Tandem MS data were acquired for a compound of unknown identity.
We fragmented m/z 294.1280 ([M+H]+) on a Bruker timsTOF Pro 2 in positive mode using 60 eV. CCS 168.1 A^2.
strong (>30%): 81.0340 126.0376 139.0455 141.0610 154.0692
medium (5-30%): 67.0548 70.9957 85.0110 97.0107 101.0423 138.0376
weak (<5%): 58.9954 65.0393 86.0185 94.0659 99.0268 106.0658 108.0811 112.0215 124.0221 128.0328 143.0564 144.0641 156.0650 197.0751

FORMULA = C14H19N3O2S
SMILES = CCc1nc(CCNC(=O)NCc2ccco2)sc1C
